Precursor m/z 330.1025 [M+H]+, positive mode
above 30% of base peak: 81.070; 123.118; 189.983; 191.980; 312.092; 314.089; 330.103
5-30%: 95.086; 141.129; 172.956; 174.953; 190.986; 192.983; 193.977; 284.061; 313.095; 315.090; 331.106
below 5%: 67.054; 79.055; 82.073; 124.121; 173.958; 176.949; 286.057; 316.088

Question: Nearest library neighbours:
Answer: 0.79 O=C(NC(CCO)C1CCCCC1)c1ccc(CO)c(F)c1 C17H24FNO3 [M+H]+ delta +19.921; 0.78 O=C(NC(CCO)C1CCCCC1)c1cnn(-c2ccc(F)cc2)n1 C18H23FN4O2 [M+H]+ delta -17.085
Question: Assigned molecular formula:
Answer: C16H21Cl2NO2
Question: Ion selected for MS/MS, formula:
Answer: C16H22Cl2NO2+
Question: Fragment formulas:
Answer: 312.092 C16H20Cl2NO+; 284.061 C14H16Cl2NO+; 189.983 C7H6Cl2NO+; 172.956 C7H3Cl2O+; 141.129 C9H17O+; 123.118 C9H15+; 95.086 C7H11+; 81.070 C6H9+
Question: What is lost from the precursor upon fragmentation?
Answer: H2O (water) to 312.092
Question: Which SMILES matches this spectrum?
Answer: O=C(NC(CCO)C1CCCCC1)c1ccc(Cl)cc1Cl
Question: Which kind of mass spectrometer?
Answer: Bruker timsTOF Pro 2
Question: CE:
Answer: 20 eV
Question: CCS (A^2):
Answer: 175.6
